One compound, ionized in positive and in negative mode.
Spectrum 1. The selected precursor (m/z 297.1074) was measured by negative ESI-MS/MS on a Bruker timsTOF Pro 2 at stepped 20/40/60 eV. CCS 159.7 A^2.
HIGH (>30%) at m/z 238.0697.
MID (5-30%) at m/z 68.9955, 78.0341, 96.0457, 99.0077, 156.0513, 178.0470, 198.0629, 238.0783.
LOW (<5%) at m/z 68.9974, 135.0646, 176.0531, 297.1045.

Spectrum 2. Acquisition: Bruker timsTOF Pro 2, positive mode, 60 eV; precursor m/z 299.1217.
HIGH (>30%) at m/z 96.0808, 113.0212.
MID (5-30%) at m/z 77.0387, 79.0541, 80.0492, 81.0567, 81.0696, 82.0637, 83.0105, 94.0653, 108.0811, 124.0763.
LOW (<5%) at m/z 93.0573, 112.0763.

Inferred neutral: 298.1147 from 297.1074 as [M-H]-; 298.1144 from 299.1217 as [M+H]+
formula	C11H17F3N2O4
fragments	from the [M+H]+ precursor, 113.0212 C3H4F3O+; 96.0808 C6H10N+; 83.0105 C2H2F3+; 79.0541 C6H7+; 77.0387 C6H5+
smiles	NC(=O)CC1(O)CCCN(C(=O)COCC(F)(F)F)C1
